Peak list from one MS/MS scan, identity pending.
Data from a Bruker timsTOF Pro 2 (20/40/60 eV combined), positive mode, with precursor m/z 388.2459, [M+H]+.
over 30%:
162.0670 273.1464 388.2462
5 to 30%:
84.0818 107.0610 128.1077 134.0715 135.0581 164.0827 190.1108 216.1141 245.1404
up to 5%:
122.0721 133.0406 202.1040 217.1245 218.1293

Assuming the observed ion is [M+H]+, M is 388.2459 - 1.0073 = 387.2386 Da.
Accurate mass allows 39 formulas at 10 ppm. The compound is C19H29N7O2 (+0.9 ppm, 9 rings plus double bonds).
Peak-by-peak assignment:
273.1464 C13H17N6O+, loss of C6H13NO
245.1404 C13H17N4O+, loss of C6H13N3O
190.1108 C9H12N5+, loss of C10H18N2O2
164.0827 C8H10N3O+, loss of C11H20N4O
162.0670 C8H8N3O+, loss of C11H22N4O
128.1077 C7H14NO+, loss of C12H16N6O
107.0610 C6H7N2+, loss of C13H23N5O2
84.0818 C5H10N+, loss of C14H20N6O2
Cleavage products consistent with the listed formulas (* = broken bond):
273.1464 *CC1CCCN1C(=O)c1nnn(-c2cnn(C)c2)c1C
128.1077 *CN1CC(C)OC(C)C1
84.0818 *CC1CCCN1*
This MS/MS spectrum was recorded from Cc1c(C(=O)N2CCCC2CN2CC(C)OC(C)C2)nnn1-c1cnn(C)c1, which has the formula C19H29N7O2.
